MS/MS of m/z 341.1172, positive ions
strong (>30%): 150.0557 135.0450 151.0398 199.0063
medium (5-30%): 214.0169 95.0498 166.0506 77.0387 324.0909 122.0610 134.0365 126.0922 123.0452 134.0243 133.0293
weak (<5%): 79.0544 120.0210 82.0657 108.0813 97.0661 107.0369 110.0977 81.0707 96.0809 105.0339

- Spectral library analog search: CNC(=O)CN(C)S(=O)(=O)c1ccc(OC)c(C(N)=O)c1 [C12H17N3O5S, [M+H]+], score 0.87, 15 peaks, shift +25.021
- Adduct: [M+H]+
- State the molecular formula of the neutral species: C15H20N2O5S
- Annotate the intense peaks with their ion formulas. 214.0169 C8H8NO4S+; 199.0063 C8H7O4S+; 150.0557 C8H8NO2+; 135.0450 C8H7O2+; 95.0498 C6H7O+
- SMILES: COc1ccc(S(=O)(=O)N2CCC3(CCOC3)C2)cc1C(N)=O
- Instrument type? Bruker timsTOF Pro 2
- Collision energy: 40 eV
- CCS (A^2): 172.0
